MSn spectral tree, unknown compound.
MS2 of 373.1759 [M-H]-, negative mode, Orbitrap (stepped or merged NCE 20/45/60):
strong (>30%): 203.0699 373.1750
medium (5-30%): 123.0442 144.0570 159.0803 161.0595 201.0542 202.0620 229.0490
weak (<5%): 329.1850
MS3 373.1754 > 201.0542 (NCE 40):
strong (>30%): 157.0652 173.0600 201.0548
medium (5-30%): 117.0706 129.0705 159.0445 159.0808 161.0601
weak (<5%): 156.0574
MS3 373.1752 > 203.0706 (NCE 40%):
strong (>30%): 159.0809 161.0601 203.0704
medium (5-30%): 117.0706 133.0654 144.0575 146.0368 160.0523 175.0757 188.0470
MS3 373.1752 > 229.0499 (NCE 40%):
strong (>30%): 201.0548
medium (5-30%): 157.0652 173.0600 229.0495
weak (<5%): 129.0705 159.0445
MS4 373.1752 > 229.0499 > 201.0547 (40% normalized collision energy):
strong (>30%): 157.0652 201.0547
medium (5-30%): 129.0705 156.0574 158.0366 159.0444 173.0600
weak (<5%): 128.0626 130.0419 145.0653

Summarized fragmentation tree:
C20H25N2O5- -(C8H16N2O2)-> C12H9O3-
C20H25N2O5- -(C8H14N2O2)-> C12H11O3-
C20H25N2O5- -(C7H16N2O)-> C13H9O4- -(CO)-> C12H9O3-
FORMULA: C20H26N2O5
SMILES: C1COCCN1CCCNC(=O)Cc1c(C)c2ccc(O)c(C)c2oc1=O
NAME: 2-(7-hydroxy-4,8-dimethyl-2-oxo-2H-chromen-3-yl)-N-[3-(4-morpholinyl)propyl]acetamide
